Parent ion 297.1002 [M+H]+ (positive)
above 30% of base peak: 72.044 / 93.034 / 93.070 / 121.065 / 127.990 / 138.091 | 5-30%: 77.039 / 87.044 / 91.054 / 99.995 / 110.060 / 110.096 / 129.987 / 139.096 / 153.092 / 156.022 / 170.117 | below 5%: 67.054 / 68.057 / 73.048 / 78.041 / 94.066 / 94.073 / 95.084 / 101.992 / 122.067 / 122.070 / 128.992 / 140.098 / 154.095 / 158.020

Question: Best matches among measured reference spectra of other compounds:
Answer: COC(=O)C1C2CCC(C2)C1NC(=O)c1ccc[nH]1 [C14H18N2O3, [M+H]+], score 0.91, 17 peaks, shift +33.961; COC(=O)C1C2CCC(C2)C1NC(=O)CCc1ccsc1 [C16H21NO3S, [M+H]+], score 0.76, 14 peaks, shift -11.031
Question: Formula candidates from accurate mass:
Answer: C14H17ClN2O3 (+0.5 ppm), C13H17N2O4P (+1.1 ppm), C15H12N4O3 (+6.7 ppm), C14H17ClF4 (-8.7 ppm); 39 CHNOPSFCl formulas within 10 ppm
Question: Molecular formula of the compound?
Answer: C14H17ClN2O3
Question: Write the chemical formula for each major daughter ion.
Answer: 138.091 C8H12NO+, 127.990 C5H3ClNO+, 121.065 C8H9O+, 93.070 C7H9+, 72.044 C3H6NO+
Question: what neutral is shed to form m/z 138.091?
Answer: C6H6ClNO2
Question: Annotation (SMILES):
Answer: COC(=O)C1C2CCC(C2)C1NC(=O)c1cc(Cl)c[nH]1
Question: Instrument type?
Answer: Bruker timsTOF Pro 2
Question: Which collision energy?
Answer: 40 eV
Question: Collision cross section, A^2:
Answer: 167.6
